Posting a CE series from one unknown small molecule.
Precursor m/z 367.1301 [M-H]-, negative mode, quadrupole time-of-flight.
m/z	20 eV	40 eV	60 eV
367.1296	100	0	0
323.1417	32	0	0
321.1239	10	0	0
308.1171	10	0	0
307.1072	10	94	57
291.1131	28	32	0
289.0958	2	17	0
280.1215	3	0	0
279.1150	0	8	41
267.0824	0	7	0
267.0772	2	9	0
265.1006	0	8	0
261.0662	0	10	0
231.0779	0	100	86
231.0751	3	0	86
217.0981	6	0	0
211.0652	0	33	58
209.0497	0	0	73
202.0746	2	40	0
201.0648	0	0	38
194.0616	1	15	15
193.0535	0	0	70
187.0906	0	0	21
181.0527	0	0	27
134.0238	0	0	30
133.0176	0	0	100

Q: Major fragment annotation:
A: 323.1417 C19H19N2O3-, 321.1239 C19H17N2O3-, 307.1072 C18H15N2O3-, 291.1131 C18H15N2O2-, 289.0958 C18H13N2O2-, 279.1150 C17H15N2O2-, 261.0662 C16H9N2O2-, 231.0779 C12H11N2O3-
Q: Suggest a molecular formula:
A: C20H20N2O5
Q: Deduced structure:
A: COc1ccc(C(=O)N2CCCC2)cc1NC(=O)c1cccc(C(=O)O)c1
